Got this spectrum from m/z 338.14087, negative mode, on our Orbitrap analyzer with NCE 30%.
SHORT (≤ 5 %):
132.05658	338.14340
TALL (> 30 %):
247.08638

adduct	[M-H]-
neutral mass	339.1484
candidate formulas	C13H18F5N5 (-0.3 ppm), C21H17N5 (-0.7 ppm), C13H27ClN3O3P (+0.9 ppm); 21 CHNOPSFCl formulas within 5 ppm
formula	C21H17N5
fragments	247.08638 C14H9N5-
smiles	c1ccc(Cn2c3ccccc3n3c(Nc4ccccc4)nnc23)cc1
